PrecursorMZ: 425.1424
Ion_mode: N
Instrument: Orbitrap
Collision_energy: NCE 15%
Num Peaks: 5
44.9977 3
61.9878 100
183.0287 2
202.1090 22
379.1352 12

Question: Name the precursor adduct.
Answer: [M+HCOO]-
Question: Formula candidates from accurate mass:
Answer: C15H20N6O6 (-0.6 ppm), C17H23F3O6 (-1.3 ppm), C13H25ClF4N4S (+4.6 ppm); 55 CHNOPSFCl formulas within 5 ppm
Question: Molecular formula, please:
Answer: C15H20N6O6
Question: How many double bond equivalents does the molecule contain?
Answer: 9
Question: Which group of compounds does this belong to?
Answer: Nucleosides, nucleotides, and analogues > Purine nucleosides
Question: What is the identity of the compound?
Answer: Trabodenoson
Question: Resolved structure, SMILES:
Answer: O=[N+]([O-])OCC1OC(n2cnc3c(NC4CCCC4)ncnc32)C(O)C1O
